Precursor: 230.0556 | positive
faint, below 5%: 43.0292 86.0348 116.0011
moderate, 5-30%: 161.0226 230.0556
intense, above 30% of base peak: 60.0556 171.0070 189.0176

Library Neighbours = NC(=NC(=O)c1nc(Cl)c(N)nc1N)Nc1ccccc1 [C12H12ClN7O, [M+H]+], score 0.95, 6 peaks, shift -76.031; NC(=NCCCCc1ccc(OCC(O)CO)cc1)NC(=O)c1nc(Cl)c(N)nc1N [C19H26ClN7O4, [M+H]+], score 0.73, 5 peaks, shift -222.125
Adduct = [M+H]+
Neutral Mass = 229.0479
Candidate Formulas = C7H11F3NO2P (+1.6 ppm), C6H8ClN7O (+1.9 ppm), C6H7F4N3O2 (+3.9 ppm), C6H16ClN3S2 (+4.0 ppm); 7 CHNOPSFCl formulas within 5 ppm
Formula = C6H8ClN7O
Fragments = 171.0070 C5H4ClN4O+; 86.0348 C2H4N3O+; 60.0556 CH6N3+
Rdbe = 6
Name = Amiloride
Smiles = NC(N)=NC(=O)c1nc(Cl)c(N)nc1N
Instrument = Orbitrap ID-X
Collision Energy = NCE 30
